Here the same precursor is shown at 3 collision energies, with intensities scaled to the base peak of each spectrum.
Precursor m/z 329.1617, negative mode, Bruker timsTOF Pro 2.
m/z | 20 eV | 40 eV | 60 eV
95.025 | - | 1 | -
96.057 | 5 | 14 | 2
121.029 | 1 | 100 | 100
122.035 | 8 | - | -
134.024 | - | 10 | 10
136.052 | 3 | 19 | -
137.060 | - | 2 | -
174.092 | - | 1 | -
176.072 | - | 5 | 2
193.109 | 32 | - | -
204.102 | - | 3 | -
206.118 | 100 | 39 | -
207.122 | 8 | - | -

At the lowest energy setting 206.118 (C12H16NO2-) is the base peak; at the highest, 121.029 (C7H5O2-) is.
Q: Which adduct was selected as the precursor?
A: [M-H]-
Q: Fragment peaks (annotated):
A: 206.118 C12H16NO2-, 193.109 C9H13N4O-, 136.052 C6H6N3O-, 121.029 C7H5O2-, 96.057 C4H6N3-
Q: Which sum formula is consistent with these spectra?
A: C17H22N4O3
Q: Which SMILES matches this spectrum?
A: COc1ccc2c(c1)OC(C)(C)CN(C(=O)Nc1cnn(C)c1)C2
Q: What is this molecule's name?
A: 8-methoxy-2,2-dimethyl-N-(1-methyl-1H-pyrazol-4-yl)-2,3,4,5-tetrahydro-1,4-benzoxazepine-4-carboxamide
